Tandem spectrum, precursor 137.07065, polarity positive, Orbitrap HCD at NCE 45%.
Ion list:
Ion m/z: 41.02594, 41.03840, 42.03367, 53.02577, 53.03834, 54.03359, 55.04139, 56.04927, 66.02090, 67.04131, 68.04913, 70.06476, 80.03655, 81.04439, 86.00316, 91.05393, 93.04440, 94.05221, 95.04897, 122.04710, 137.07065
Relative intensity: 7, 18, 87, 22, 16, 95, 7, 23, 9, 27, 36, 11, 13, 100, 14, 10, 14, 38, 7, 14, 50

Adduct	[M+H-H2O]+
Formula	C7H10N2O2
Smiles	OC(=O)c1cc(CC)n(C)n1
